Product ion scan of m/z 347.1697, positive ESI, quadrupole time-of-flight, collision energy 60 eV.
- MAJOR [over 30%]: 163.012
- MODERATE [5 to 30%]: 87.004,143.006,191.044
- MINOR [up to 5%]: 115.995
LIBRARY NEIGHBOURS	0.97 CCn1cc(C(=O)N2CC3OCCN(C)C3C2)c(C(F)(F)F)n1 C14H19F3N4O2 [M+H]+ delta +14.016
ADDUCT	[M+H]+
FORMULA	C15H21F3N4O2
FRAGMENTS	191.044 C7H6F3N2O+, 163.012 C5H2F3N2O+
SMILES	CCn1cc(C(=O)N2CCC3OCCN(C)C3C2)c(C(F)(F)F)n1
